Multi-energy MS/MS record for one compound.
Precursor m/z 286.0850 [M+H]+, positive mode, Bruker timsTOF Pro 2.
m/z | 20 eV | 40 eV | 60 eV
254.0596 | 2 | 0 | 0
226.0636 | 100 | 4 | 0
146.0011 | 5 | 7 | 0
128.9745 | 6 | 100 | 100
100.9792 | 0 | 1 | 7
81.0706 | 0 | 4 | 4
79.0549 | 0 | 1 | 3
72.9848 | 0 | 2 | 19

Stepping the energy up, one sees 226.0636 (C11H13ClNO2+) lose its lead to 128.9745 (C5H2ClO2+).
Q: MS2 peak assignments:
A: 226.0636 C11H13ClNO2+, 128.9745 C5H2ClO2+, 72.9848 C3H2Cl+
Q: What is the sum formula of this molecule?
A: C13H16ClNO4
Q: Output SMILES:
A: C(=O)(OC)C1(NC(=O)c2ccc(Cl)o2)CCCCC1
